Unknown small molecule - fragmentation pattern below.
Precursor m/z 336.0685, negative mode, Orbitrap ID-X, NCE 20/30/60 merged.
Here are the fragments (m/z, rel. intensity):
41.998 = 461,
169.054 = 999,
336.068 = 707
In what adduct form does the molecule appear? [M-H]-
neutral_monoisotopic_mass: 337.0764
Which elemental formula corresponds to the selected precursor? C14H15ClN5OS-
What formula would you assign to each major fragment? 169.054 C8H10ClN2-, 41.998 CNO-
m/z 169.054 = C8H10ClN2-
Which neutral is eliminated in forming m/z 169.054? C6H5N3OS
List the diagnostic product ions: 41.998 = cyanate
Give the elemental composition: C14H16ClN5OS
Unsaturation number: 9
Which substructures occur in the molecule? urea, benzene ring, aryl chloride
Give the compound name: 1-[(4-Chlorophenyl)methyl]-3-[1-(5-methyl-1,3,4-thiadiazol-2-yl)azetidin-3-yl]urea
Inferred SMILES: Cc1nnc(N2CC(NC(=O)NCc3ccc(Cl)cc3)C2)s1
